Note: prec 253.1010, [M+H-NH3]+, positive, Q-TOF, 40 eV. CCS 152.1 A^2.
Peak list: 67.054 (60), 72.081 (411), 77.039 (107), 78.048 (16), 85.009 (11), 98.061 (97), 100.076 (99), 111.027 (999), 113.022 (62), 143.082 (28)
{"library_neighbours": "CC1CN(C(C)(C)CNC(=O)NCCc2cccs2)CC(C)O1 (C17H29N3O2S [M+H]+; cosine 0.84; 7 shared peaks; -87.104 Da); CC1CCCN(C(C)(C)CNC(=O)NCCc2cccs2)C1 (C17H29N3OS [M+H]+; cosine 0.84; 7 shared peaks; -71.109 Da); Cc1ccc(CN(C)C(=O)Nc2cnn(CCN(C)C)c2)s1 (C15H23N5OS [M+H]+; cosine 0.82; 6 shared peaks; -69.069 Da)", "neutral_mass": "269.1198", "formula": "C12H19N3O2S", "fragments": "111.027 C6H7S+; 100.076 C5H10NO+; 98.061 C5H8NO+; 72.081 C4H10N+; 67.054 C5H7+", "smiles": "CC(C)(CNC(=O)NCCc1cccs1)C(N)=O"}
